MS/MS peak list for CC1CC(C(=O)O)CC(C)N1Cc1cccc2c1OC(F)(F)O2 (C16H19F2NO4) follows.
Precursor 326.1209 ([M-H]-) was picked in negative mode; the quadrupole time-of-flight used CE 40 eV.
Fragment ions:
[91.019, 55] C6H3O-, [106.042, 17] C7H6O-, [107.050, 4] C7H7O-, [118.029, 7] C7H4NO-, [123.025, 7], [131.037, 4], [146.061, 12] C9H8NO-, [151.021, 5], [157.010, 6] C7H3F2O2-, [158.061, 9] C10H8NO-, [171.026, 9] C8H5F2O2-, [200.108, 9] C13H14NO-, [214.124, 4] C14H16NO-, [216.140, 19] C14H18NO-, [242.118, 4] C15H16NO2-, [326.124, 100] C16H18F2NO4-
Ion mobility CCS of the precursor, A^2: 183.0
